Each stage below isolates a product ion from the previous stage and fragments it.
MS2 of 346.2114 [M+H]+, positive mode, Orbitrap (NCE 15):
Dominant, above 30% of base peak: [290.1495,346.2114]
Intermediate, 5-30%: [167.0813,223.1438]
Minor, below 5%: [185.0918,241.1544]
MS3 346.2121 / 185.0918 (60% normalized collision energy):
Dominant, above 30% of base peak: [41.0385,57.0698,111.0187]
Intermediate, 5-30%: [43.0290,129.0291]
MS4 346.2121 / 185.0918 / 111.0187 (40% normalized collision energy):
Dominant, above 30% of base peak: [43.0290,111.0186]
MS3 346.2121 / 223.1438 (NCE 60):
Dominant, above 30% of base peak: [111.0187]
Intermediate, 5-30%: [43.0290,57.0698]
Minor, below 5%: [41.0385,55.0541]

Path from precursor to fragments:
C19H28N3O3+, minus C7H9NO gives C12H19N2O2+
Q: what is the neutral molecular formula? C19H27N3O3. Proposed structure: COc1cccc(NC(=O)c2cn(CC(C)C)nc2OCC(C)C)c1.
